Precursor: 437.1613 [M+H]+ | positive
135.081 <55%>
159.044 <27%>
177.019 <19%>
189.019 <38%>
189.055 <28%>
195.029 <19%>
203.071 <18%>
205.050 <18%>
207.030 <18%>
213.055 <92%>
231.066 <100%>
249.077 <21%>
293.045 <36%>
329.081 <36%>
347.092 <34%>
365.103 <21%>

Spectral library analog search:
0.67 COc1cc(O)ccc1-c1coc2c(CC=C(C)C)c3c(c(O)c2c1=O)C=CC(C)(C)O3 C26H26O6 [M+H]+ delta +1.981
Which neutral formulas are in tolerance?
C12H30Cl2N8O3S (+0.4 ppm), C19H30Cl2N2O5 (+1.9 ppm), C25H24O7 (+4.2 ppm); 112 CHNOPSFCl formulas within 5 ppm
So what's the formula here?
C25H24O7
Which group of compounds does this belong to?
Isoflavans
Natural-product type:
Shikimates and Phenylpropanoids; Isoflavonoids
Does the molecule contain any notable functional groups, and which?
ketone; phenol; alcohol; benzene ring; prenyl
What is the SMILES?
CC(C)=CCc1c2c(c(O)c3c1OC1Oc4cc(O)ccc4C1(O)C3=O)C=CC(C)(C)O2
What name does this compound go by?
Erysenegalensein J
Producer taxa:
Erythrina senegalensis
Which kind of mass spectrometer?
Orbitrap ID-X
CE:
60% (normalized)
